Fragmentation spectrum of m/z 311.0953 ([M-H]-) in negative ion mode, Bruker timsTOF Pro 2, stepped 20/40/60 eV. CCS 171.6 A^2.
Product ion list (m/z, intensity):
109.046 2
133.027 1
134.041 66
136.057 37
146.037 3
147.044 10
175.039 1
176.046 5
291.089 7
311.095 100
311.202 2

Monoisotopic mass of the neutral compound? 312.1023. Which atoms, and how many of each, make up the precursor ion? C16H12FN4O2-. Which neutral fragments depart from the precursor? FH (hydrogen fluoride) to 291.089. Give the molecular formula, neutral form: C16H13FN4O2. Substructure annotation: amide, phenol, benzene ring, pyridine, pyrazole, aryl fluoride. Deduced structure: O=C(c1cnc2c(cnn2C)c1O)N1CCc2ccc(F)cc21. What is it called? 5-(6-fluoro-2,3-dihydro-1H-indole-1-carbonyl)-1-methyl-1H-pyrazolo[3,4-b]pyridin-4-ol.
